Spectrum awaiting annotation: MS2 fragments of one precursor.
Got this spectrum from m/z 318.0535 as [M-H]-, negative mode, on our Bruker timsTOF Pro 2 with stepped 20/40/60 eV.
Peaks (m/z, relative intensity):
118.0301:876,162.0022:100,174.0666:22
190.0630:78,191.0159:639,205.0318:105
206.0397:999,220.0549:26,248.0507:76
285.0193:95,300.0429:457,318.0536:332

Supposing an [M-H]- ion, M works out to 318.0535 + 1.0073 = 319.0608 Da.
Elemental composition C12H12F3N3O2S (+1.7 ppm, RDBE 7), picked from 72 formulas within 10 ppm.
What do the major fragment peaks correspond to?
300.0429 C12H9F3N3OS-, loss of water (H2O)
285.0193 C11H6F3N3OS-, loss of CH5O
248.0507 C11H10N3O2S-, loss of CHF3
206.0397 C9H8N3OS-, loss of C3H3F3O
Proposed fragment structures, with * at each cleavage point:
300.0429 *C(CSc1nnc(-c2ccc(OC)cc2)[nH]1)C(F)(F)F
285.0193 *Oc1ccc(-c2nnc(SCC(*)C(F)(F)F)[nH]2)cc1
248.0507 *C(O)CSc1nnc(-c2ccc(OC)cc2)[nH]1
206.0397 *Sc1nnc(-c2ccc(OC)cc2)[nH]1
Matched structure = 1,1,1-trifluoro-3-{[5-(4-methoxyphenyl)-4H-1,2,4-triazol-3-yl]sulfanyl}propan-2-ol, C12H12F3N3O2S, COc1ccc(-c2nnc(SCC(O)C(F)(F)F)[nH]2)cc1
